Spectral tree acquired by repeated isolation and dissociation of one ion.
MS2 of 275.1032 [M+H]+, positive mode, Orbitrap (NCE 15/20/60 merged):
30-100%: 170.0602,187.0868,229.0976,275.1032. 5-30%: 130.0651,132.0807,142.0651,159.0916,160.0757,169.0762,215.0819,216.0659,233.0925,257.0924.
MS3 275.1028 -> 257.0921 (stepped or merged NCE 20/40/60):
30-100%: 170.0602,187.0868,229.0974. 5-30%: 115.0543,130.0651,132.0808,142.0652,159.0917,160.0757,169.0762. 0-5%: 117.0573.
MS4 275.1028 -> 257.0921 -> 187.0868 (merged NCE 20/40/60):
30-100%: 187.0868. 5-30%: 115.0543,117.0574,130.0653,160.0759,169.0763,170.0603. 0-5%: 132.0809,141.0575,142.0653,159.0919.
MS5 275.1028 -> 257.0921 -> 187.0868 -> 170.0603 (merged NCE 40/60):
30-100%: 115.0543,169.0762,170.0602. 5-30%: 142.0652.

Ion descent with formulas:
C14H15N2O4+ -(H2O)-> C14H13N2O3+ -(C3H2O2)-> C11H11N2O+ -(H3N)-> C11H8NO+
{"formula": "C14H14N2O4", "smiles": "CC(=O)NC(Cc1c[nH]c2ccccc(=O)c12)C(=O)O"}
